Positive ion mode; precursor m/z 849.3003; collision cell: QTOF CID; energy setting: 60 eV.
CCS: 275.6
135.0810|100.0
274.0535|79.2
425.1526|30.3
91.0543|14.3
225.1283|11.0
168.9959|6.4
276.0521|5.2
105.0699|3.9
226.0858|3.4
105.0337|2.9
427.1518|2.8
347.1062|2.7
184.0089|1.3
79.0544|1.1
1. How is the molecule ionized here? [2M+H]+
2. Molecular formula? C23H24N2O4S
3. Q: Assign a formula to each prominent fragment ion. 274.0535 C14H12NO3S+; 135.0810 C9H11O+; 91.0543 C7H7+
4. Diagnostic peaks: 105.0337 = benzoyl; 91.0543 = benzyl/tropylium
5. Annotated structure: COc1ccccc1CCNC(=O)c1cccc(S(=O)(=O)NCc2ccccc2)c1
